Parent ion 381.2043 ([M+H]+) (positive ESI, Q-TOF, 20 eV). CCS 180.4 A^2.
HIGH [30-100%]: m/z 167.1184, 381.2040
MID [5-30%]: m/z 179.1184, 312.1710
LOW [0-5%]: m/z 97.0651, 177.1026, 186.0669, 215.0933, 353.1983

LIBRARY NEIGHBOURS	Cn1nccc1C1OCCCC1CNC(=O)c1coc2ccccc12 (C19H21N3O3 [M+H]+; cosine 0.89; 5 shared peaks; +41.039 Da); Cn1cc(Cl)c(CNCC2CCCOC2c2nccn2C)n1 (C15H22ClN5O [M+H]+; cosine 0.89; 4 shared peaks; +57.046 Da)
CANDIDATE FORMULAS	C20H24N6O2 (+2.5 ppm), C15H30FN4O4P (-4.9 ppm), C25H26F2O (+4.9 ppm), C18H34Cl2N2O2 (-7.1 ppm), C18H23F3N6 (+8.9 ppm); 62 CHNOPSFCl formulas within 10 ppm
FORMULA	C20H24N6O2
FRAGMENTS	312.1710 C18H22N3O2+, 186.0669 C10H8N3O+, 179.1184 C10H15N2O+, 167.1184 C9H15N2O+
SMILES	Cn1nccc1C1OCCCC1CNC(=O)c1ccc(Cn2ccnn2)cc1
